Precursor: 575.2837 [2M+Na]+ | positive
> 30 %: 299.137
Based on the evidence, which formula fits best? C15H20N2O3. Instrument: Bruker timsTOF Pro 2. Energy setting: stepped 20/40/60 eV. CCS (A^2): 234.0.
